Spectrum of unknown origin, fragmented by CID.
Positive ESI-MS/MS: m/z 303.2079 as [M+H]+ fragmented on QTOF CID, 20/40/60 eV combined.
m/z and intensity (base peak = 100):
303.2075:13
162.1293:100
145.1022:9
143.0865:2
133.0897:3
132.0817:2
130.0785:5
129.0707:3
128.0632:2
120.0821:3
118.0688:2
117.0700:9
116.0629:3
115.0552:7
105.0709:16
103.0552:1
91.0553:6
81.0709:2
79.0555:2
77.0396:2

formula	C18H26N2O2
smiles	c1cccc(C)c1C1(CNC(=O)NC2CCC(O)CC2)CC1
name	1-(4-hydroxycyclohexyl)-3-{[1-(2-methylphenyl)cyclopropyl]methyl}urea
